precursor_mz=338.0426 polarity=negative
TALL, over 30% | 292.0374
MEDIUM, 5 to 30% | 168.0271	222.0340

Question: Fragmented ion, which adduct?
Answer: [M+HCOO]-
Question: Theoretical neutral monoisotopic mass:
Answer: 293.0446
Question: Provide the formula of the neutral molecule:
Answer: C10H10F3N3O2S
Question: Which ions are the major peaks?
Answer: 292.0374 C10H9F3N3O2S-; 222.0340 C9H8N3O2S-
Question: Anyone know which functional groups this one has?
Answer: amide; alcohol; imidazole; thiazole; trifluoromethyl
Question: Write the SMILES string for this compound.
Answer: CC(O)(CNC(=O)c1csc2cncn12)C(F)(F)F
Question: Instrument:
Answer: Orbitrap ID-X
Question: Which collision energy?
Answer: NCE 20
